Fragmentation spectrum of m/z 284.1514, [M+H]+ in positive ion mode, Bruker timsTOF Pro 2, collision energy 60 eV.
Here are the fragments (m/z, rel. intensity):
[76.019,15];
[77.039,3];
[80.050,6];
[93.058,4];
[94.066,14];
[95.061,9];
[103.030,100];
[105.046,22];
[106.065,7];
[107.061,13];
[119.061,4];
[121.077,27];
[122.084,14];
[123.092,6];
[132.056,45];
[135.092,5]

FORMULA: C15H17N5O
SMILES: Cn1nccc1C1OCCC1CNc1ccc(C#N)cn1
